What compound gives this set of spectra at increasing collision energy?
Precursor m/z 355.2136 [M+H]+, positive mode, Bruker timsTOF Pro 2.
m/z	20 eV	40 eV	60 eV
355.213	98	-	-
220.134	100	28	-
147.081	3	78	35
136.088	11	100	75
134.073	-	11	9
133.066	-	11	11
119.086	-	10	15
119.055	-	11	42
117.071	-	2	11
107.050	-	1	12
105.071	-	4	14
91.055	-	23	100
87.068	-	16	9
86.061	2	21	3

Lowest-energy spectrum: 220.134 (C13H18NO2+) on top. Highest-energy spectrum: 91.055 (C7H7+) on top.
Q: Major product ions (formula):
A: 220.134 C13H18NO2+; 147.081 C10H11O+; 136.088 C7H10N3+; 134.073 C7H8N3+; 133.066 C9H9O+; 119.086 C9H11+; 117.071 C9H9+; 107.050 C7H7O+
Q: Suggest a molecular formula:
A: C20H26N4O2
Q: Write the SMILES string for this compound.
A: CCC(Nc1ccnc(C2CC2)n1)c1ccccc1OCC(=O)N(C)C
Q: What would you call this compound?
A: 2-(2-{1-[(2-cyclopropylpyrimidin-4-yl)amino]propyl}phenoxy)-N,N-dimethylacetamide
